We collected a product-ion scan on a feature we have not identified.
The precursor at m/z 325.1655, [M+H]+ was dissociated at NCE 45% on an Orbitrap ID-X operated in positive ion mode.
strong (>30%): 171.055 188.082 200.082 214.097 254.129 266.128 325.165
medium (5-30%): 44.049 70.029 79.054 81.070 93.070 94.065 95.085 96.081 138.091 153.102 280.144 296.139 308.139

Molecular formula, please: C18H20N4O2
Annotation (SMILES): O=C1CC2(CCCN(c3nccc(Oc4ccccc4)n3)C2)CN1
Which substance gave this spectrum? 7-(4-phenoxypyrimidin-2-yl)-2,7-diazaspiro[4.5]decan-3-one
